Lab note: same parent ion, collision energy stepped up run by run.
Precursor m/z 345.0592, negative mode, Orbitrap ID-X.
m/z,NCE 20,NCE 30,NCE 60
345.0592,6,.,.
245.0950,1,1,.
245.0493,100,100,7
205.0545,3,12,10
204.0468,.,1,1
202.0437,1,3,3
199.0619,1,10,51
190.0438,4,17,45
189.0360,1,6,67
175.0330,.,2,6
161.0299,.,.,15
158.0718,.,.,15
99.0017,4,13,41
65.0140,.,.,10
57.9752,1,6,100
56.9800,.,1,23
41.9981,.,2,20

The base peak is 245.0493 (C11H9N4OS-) when the collision energy is low and 57.9752 (CNS-) when it is high.
ADDUCT: [M-H]-
FRAGMENTS: 245.0493 C11H9N4OS-, 205.0545 C9H9N4S-, 190.0438 C9H8N3S-, 158.0718 C9H8N3-, 99.0017 C3H3N2S-, 57.9752 CNS-, 56.9800 C2HS-, 41.9981 CNO-
FORMULA: C14H14N6OS2
SMILES: Cc1ccc(-c2nnc(SCC(=O)Nc3nccs3)n2N)cc1
